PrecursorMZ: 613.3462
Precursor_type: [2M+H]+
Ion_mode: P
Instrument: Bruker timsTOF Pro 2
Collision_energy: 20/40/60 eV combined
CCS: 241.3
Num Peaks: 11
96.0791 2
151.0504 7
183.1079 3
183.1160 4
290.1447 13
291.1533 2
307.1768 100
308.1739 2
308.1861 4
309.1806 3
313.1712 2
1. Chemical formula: C15H22N4O3
2. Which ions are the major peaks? 307.1768 C15H23N4O3+; 151.0504 C7H7N2O2+
3. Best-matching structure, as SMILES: CN1CCC2OCCN(C(=O)c3cc(C(N)=O)cn3C)C2C1
